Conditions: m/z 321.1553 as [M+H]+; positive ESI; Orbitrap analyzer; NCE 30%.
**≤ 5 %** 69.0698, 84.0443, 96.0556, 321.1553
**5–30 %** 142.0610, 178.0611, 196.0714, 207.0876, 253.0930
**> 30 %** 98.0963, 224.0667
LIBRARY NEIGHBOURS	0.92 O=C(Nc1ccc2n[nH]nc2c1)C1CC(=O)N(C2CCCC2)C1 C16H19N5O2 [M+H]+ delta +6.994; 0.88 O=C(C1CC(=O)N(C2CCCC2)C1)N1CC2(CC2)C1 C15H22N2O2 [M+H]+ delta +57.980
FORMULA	C15H20N4O4
FRAGMENTS	253.0930 C10H13N4O4+; 224.0667 C9H10N3O4+; 207.0876 C9H11N4O2+; 142.0610 C5H8N3O2+; 98.0963 C6H12N+
SMILES	O=C(O)Cn1cc(NC(=O)C2CC(=O)N(C3CCCC3)C2)cn1
